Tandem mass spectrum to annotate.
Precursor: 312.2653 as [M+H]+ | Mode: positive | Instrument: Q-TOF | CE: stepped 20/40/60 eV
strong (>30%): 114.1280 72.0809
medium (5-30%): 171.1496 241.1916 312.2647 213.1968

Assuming [M+H]+, what neutral mass results? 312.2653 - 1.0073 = 311.2580 Da.
10 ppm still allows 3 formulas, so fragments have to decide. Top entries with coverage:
C17H33N3O2 +2.4 ppm, 100%
C10H30FN9O +7.4 ppm, 72%
C12H31F2N7 -9.2 ppm, 72%
A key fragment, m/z 241.1916, matches C13H25N2O2+ derived from C17H33N3O2 and has no counterpart in C12H31F2N7.
Taking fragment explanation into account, C17H33N3O2 ranks highest (+2.4 ppm; RDBE 3).
Reading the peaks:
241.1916 C13H25N2O2+, loss of pyrrolidine (C4H9N)
213.1968 C12H25N2O+, loss of C5H9NO
171.1496 C9H19N2O+, loss of C8H15NO
114.1280 C7H16N+, loss of C10H18N2O2
72.0809 C4H10N+, loss of C13H24N2O2; valine immonium
Here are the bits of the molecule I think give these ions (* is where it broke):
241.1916 *C(=O)C(NC(=O)C(CC(C)(C)C)NC)C(C)C
213.1968 *C(NC(=O)C(CC(C)(C)C)NC)C(C)C
171.1496 *NC(C(=O)N1CCCC1)C(C)C
114.1280 *C(CC(C)(C)C)NC
These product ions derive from CNC(CC(C)(C)C)C(=O)NC(C(=O)N1CCCC1)C(C)C, molecular formula C17H33N3O2.
